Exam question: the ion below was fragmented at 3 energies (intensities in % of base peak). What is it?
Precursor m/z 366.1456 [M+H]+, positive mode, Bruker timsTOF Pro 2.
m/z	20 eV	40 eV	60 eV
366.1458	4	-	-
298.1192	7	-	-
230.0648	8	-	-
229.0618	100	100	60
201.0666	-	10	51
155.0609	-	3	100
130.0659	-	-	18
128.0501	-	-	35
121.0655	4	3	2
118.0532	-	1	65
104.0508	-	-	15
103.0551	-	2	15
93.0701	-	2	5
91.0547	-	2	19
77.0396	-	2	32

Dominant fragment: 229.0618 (C12H9N2O3+) at low energy, 155.0609 (C10H7N2+) at high energy.
{"formula": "C20H19N3O4", "smiles": "Cc1c(C(=O)O)cnn1-c1ccc(C(=O)N2CCCC2c2ccco2)cc1"}
